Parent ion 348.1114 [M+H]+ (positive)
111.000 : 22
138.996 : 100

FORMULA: C17H18ClN3O3
FRAGMENTS: 138.996 C7H4ClO+; 111.000 C6H4Cl+
SMILES: CC1OCCN(C(=O)c2ccc(Cl)cc2)C1c1nc(C2CC2)no1
INSTRUMENT: Bruker timsTOF Pro 2
COLLISION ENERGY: 40 eV
CCS: 181.4
